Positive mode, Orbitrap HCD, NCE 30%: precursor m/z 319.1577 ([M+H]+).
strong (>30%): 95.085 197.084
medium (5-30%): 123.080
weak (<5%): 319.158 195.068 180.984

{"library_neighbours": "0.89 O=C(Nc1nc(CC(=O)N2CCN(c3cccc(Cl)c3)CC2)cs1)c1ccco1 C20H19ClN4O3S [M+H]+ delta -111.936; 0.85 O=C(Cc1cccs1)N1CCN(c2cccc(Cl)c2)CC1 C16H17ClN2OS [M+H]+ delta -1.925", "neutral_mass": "318.1499", "formula": "C18H23ClN2O", "fragments": "197.084 C10H14ClN2+; 123.080 C8H11O+; 95.085 C7H11+", "smiles": "C(=O)(C1CC2CCC1C2)N1CCN(c2cccc(Cl)c2)CC1"}
